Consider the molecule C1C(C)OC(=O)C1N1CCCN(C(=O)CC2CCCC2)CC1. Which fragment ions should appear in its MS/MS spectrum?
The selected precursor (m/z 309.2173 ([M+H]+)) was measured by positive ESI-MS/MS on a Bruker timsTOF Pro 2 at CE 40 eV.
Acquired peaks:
70.065:9[C4H8N+] 82.065:6[C5H8N+] 83.086:46[C6H11+] 84.081:5[C5H10N+] 85.076:3 98.084:8[C5H10N2+] 100.040:3[C4H6NO2+] 102.055:12[C4H8NO2+] 111.081:3[C7H11O+] 111.092:3[C6H11N2+] 113.108:11[C6H13N2+] 114.055:32[C5H8NO2+] 142.087:8[C7H12NO2+] 153.139:4[C9H17N2+] 156.103:12[C8H14NO2+] 157.098:65[C7H13N2O2+] 168.139:5[C10H18NO+] 171.114:5[C8H15N2O2+] 180.139:4[C11H18NO+] 199.145:100[C10H19N2O2+]
